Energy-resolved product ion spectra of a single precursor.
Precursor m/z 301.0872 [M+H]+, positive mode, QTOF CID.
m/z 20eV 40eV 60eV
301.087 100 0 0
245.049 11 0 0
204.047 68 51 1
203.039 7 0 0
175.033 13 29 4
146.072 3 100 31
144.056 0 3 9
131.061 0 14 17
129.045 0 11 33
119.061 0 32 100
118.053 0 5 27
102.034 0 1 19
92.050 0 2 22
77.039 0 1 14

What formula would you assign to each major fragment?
77.039 C6H5+
Formula:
C13H12N6OS
Deduced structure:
Cc1noc(CSc2nnc3n(C)c4ccccc4n23)n1
